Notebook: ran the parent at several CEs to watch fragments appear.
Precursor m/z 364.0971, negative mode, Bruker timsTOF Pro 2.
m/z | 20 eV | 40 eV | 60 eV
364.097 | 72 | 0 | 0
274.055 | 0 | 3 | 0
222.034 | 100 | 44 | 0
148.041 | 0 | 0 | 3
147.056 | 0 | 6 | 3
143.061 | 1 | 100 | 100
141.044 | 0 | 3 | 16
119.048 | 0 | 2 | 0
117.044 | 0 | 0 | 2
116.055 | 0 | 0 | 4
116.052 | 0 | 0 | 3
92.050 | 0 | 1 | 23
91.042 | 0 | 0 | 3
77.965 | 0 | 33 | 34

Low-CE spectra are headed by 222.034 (C9H8N3O2S-); high-CE spectra are headed by 143.061 (C9H7N2-).
What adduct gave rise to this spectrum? [M-H]-. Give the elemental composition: C16H19N3O5S. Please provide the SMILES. O=C(O)CC1(NS(=O)(=O)c2cnn(-c3ccccc3)c2)CCOCC1. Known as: 2-[4-(1-phenyl-1H-pyrazole-4-sulfonamido)oxan-4-yl]acetic acid.
